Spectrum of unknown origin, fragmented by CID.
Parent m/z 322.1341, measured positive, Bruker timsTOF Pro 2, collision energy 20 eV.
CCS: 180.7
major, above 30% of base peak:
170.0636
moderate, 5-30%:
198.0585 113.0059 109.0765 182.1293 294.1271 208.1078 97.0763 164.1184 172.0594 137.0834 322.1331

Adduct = [M+H]+
Precursor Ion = C14H20N5O2S+
Formula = C14H19N5O2S
Groups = amide; pyrazole
Name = N-[(2R,3S)-2-(1,5-dimethyl-1H-pyrazol-4-yl)oxolan-3-yl]-4-ethyl-1,2,3-thiadiazole-5-carboxamide
Smiles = CCc1nnsc1C(=O)NC1CCOC1c1cnn(C)c1C
